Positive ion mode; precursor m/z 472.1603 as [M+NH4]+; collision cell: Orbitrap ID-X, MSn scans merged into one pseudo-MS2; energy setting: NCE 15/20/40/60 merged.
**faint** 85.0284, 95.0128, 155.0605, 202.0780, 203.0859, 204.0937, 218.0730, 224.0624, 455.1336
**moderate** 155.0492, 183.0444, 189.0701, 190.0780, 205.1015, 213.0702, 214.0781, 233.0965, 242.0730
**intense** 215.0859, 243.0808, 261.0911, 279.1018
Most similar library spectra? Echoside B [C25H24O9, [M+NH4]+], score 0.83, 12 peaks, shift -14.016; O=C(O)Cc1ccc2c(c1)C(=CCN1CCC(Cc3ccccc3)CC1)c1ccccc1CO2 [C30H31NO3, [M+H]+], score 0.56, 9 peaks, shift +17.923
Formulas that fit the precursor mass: C24H22O9 (+0.2 ppm), C14H31O12PS (-2.0 ppm), C13H25Cl2N10O2P (-2.6 ppm), C26H22N4S2 (-4.7 ppm); 168 CHNOPSFCl formulas within 5 ppm
Chemical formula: C24H22O9
Calculated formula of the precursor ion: C24H26NO9+
Major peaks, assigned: 279.1018 C18H15O3+; 261.0911 C18H13O2+; 243.0808 C18H11O+; 242.0730 C18H10O+; 233.0965 C17H13O+; 215.0859 C17H11+; 213.0702 C17H9+; 183.0444 C12H7O2+
functional_groups: carboxylic acid; phenol; alcohol; glycoside; benzene ring
SMILES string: O=C(O)C1OC(Oc2c(-c3ccccc3)cc(O)c(-c3ccccc3)c2O)C(O)C(O)C1O
Putative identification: Echoside C
